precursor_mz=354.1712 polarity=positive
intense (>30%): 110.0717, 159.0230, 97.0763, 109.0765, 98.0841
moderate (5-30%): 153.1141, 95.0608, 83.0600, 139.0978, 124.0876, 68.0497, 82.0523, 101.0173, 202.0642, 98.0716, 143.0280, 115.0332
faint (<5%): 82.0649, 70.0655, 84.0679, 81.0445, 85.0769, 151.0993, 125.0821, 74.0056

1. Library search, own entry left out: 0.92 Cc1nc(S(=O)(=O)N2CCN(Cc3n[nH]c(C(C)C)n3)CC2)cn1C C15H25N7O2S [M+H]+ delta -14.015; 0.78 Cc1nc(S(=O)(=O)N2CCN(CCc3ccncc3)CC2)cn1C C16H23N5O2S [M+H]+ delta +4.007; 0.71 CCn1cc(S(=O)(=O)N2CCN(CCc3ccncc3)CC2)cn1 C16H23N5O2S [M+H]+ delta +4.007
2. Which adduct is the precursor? [M+H]+
3. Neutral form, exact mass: 353.1634
4. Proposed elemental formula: C14H23N7O2S
5. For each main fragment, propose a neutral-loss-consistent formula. 153.1141 C7H13N4+, 110.0717 C5H8N3+, 98.0841 C5H10N2+, 97.0763 C5H9N2+, 95.0608 C5H7N2+
6. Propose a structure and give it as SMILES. CCc1nc(CN2CCN(S(=O)(=O)c3cn(C)c(C)n3)CC2)n[nH]1
7. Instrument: Bruker timsTOF Pro 2
8. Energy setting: 60 eV
9. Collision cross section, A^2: 182.0
